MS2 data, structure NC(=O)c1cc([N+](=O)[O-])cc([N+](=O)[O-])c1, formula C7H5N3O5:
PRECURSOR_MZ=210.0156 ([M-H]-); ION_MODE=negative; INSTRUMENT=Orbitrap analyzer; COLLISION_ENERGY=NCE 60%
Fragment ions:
41.998 (999, CNO-), 45.993 (146, NO2-), 63.024 (211), 91.019 (46)
